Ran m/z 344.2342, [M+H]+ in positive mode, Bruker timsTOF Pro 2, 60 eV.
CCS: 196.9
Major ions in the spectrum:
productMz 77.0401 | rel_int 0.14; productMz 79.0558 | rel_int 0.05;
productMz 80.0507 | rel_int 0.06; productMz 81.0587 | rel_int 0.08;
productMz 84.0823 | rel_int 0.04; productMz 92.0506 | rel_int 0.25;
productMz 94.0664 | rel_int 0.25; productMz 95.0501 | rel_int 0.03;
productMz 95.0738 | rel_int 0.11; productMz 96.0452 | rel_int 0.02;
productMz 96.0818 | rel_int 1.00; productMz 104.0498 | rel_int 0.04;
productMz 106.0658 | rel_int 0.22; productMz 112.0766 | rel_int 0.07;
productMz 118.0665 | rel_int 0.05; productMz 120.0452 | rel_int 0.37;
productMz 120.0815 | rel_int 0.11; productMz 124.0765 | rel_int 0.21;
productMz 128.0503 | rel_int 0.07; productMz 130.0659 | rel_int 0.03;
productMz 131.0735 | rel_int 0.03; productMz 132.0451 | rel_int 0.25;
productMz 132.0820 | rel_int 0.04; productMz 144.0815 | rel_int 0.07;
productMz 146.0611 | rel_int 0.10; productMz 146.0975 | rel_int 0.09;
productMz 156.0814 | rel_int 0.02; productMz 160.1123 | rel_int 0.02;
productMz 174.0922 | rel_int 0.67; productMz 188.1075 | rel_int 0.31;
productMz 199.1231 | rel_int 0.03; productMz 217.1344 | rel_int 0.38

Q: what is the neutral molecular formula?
C20H29N3O2
Any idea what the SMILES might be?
O=C(CN1CCC(C(=O)Nc2ccccc2)CC1)NC1CCCCC1
